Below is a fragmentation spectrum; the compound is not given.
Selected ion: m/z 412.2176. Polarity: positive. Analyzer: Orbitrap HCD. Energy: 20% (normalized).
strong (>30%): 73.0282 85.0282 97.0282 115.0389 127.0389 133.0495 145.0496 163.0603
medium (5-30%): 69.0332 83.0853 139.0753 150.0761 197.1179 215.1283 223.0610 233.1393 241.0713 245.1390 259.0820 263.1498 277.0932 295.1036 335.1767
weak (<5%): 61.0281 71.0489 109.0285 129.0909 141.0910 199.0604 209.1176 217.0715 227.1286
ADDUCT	[M+NH4]+
NEUTRAL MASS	394.1839
PRECURSOR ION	C17H34NO10+
FRAGMENTS	163.0603 C6H11O5+, 145.0496 C6H9O4+, 133.0495 C5H9O4+, 127.0389 C6H7O3+, 85.0282 C4H5O2+
FORMULA	C17H30O10
RDBE	3
CLASS	Fatty acyl glycosides
GROUPS	alcohol, glycoside
SMILES	CCC=CCCOC1OC(COC2OCC(O)C(O)C2O)C(O)C(O)C1O
NAME	(Z)-3-Hexenylvicianoside
